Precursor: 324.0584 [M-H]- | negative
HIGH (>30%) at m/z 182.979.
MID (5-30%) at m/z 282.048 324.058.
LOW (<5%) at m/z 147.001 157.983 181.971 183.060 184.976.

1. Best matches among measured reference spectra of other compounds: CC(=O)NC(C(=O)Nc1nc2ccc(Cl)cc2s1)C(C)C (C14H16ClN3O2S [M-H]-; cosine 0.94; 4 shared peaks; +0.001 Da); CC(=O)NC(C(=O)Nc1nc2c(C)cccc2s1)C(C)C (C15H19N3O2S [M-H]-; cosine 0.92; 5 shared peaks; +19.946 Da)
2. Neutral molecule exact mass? 325.0652
3. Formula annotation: C14H16ClN3O2S
4. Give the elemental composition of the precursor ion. C14H15ClN3O2S-
5. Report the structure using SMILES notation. CC(=O)NC(C(=O)Nc1nc2cc(Cl)ccc2s1)C(C)C
6. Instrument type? Bruker timsTOF Pro 2
7. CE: 20/40/60 eV combined
8. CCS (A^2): 177.5
